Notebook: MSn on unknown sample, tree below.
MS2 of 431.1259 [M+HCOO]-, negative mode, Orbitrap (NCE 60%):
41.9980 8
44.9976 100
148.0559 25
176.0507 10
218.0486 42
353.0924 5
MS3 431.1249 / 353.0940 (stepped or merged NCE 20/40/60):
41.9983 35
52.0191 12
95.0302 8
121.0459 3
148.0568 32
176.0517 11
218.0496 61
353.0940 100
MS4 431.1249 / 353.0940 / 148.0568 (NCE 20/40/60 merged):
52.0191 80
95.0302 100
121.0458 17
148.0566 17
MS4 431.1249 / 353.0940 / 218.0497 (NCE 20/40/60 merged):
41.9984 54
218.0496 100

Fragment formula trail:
C21H20FN2O7-, minus C2H6O3 gives C19H14FN2O4-, minus C10H7NO4 gives C9H7FN-
C21H20FN2O7-, minus C2H6O3 gives C19H14FN2O4-, minus C8H7O2 gives C11H7FN2O2-
Q: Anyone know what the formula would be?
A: C20H19FN2O5
Q: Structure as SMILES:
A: COC(=O)N1CCc2ccc(F)cc2C1C(=O)NCc1ccc2c(c1)OCO2
